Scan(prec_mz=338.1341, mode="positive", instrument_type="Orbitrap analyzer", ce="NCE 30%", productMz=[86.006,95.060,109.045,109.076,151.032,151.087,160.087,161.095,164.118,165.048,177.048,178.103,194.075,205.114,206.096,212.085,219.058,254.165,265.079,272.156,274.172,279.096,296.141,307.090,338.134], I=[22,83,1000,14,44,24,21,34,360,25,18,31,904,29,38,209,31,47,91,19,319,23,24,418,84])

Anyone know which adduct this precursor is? [M+H]+
Proposed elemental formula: C16H20FN3O2S
Identify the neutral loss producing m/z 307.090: CH5N
Give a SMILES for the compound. Cn1ccc(C2CCCN(S(=O)(=O)Cc3ccccc3F)C2)n1
